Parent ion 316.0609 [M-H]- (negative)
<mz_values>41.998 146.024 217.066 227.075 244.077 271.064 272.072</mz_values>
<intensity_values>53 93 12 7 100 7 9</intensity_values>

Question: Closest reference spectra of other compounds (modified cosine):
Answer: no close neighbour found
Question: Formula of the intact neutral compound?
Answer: C19H11NO4
Question: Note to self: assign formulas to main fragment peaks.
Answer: 272.072 C18H10NO2-, 271.064 C18H9NO2-, 244.077 C17H10NO-, 227.075 C17H9N-, 146.024 C8H4NO2-, 41.998 CNO-
Question: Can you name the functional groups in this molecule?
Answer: carboxylic acid, imide, benzene ring
Question: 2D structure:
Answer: O=C(O)c1cc2ccccc2cc1N1C(=O)c2ccccc2C1=O
Question: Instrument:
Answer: Orbitrap ID-X
Question: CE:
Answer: NCE 60%
